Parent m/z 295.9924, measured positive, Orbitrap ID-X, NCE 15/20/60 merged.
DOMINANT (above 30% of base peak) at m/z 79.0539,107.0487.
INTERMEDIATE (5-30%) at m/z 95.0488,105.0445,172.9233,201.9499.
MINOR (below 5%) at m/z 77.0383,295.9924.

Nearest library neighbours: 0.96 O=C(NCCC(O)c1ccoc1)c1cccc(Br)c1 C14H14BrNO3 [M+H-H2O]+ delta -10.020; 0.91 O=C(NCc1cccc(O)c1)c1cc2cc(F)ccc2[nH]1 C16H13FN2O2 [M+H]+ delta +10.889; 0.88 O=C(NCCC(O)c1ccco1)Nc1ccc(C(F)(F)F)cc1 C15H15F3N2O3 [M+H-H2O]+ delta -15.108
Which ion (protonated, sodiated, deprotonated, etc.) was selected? [M+H-H2O]+
Suggest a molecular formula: C12H12BrNO4
Fragment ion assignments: 172.9233 C5H2BrO2+, 107.0487 C7H7O+, 79.0539 C6H7+
Structure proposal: O=C(NCCC(O)c1ccco1)c1ccc(Br)o1
